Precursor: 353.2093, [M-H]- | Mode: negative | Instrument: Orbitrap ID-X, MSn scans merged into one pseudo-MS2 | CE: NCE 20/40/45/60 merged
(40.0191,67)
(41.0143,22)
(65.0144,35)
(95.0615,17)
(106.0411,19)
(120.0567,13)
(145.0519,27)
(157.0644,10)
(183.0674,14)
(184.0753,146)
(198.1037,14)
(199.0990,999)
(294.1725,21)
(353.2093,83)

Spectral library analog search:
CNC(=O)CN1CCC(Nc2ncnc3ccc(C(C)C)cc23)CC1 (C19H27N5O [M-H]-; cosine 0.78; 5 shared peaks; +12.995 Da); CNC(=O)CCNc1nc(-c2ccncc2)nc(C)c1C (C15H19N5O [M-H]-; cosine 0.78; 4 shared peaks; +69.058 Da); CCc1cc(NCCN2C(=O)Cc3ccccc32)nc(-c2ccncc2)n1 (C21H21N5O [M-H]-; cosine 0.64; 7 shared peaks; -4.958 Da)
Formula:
C19H26N6O
Annotate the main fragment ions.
199.0990 C11H11N4-, 184.0753 C10H8N4-, 40.0191 C2H2N-
SMILES:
C1CC(Nc2cc(CC)nc(-c3ccncc3)n2)CCN1CC(=O)NC
